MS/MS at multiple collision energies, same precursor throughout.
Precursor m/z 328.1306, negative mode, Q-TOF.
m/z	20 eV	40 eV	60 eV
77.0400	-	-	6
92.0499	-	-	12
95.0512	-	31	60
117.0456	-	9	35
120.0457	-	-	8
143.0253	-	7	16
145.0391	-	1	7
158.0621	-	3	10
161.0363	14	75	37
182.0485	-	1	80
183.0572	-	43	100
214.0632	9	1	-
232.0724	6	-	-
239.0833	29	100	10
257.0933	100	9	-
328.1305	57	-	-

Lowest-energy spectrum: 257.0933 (C14H13N2O3-) on top. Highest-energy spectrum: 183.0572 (C11H7N2O-) on top.
Q: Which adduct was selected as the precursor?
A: [M-H]-
Q: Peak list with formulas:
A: 257.0933 C14H13N2O3-; 239.0833 C14H11N2O2-; 183.0572 C11H7N2O-; 182.0485 C11H6N2O-; 161.0363 C8H5N2O2-; 158.0621 C10H8NO-; 143.0253 C8H3N2O-; 117.0456 C7H5N2-
Q: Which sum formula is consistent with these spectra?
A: C17H19N3O4
Q: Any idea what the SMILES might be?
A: c1(C(=O)NCCC(N)=O)ccccc1NC(=O)c1ccc(CC)o1
